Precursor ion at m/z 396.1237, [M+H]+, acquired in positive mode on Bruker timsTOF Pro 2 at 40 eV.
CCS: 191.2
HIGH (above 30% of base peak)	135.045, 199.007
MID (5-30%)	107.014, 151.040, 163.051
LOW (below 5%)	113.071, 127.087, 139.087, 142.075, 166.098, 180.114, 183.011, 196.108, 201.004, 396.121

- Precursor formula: C17H22N3O6S+
- Write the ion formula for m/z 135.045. C8H7O2+
- Anyone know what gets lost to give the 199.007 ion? C9H15N3O2
- Elemental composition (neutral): C17H21N3O6S
- Rings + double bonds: 9
- Detected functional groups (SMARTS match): sulfonamide, benzene ring, morpholine
- Which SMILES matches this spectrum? CC(C)c1nnc(C2CN(S(=O)(=O)c3ccc4c(c3)OCCO4)CCO2)o1
